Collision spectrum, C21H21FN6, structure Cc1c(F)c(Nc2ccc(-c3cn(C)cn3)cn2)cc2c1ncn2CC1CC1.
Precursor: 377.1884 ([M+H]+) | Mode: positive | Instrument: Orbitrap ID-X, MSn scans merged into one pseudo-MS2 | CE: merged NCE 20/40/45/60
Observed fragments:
BIG PEAKS (over 30%): 377.1882 [C21H22FN6+],303.1354 [C17H15N6+],173.0823 [C9H9N4+]
MID-SIZE PEAKS (5 to 30%): 302.1277 [C17H14N6+],315.1354 [C18H15N6+],146.0712 [C8H8N3+],357.1818 [C21H21N6+],55.0542 [C4H7+],323.1414 [C17H16FN6+],105.0445,119.0602,307.1104 [C16H12FN6+],288.1123 [C16H12N6+],301.1197 [C17H13N6+],321.1260 [C17H14FN6+],260.0929,316.1432 [C18H16N6+],78.0335 [C5H4N+],132.0556
SMALL PEAKS (up to 5%): 335.1412 [C18H16FN6+]
